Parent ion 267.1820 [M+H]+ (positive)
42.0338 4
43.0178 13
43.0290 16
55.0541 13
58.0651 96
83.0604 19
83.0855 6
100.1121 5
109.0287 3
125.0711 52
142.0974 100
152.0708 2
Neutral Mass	266.1743
Formula	C13H22N4O2
Fragments	142.0974 C6H12N3O+, 125.0711 C6H9N2O+, 83.0855 C6H11+, 83.0604 C4H7N2+, 58.0651 C3H8N+, 55.0541 C4H7+, 43.0290 CH3N2+, 43.0178 C2H3O+
Smiles	C1(CNC(=O)NC(C)(C)c2noc(C)n2)CCCC1
Instrument	Orbitrap ID-X
Collision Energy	stepped or merged NCE 20/30/60
